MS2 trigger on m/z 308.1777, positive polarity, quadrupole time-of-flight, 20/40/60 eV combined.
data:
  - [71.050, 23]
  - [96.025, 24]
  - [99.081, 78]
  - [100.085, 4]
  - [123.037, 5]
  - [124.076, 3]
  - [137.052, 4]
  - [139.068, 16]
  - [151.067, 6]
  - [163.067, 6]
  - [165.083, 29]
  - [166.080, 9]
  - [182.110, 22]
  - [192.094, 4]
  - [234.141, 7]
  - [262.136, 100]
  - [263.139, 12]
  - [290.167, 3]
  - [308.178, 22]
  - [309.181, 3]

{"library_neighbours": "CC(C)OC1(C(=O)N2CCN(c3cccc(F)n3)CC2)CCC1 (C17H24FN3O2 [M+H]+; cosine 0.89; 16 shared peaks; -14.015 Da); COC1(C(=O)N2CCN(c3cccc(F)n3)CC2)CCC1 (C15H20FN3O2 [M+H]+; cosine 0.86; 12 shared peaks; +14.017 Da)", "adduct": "[M+H]+", "formula": "C16H22FN3O2", "fragments": "262.136 C14H17FN3O+, 182.110 C9H13FN3+, 166.080 C8H9FN3+, 165.083 C9H10FN2+, 139.068 C7H8FN2+, 99.081 C6H11O+, 96.025 C5H3FN+, 71.050 C4H7O+", "groups": "amide; pyridine; piperazine; aryl fluoride", "smiles": "CCOC1(C(=O)N2CCN(c3cccc(F)n3)CC2)CCC1"}
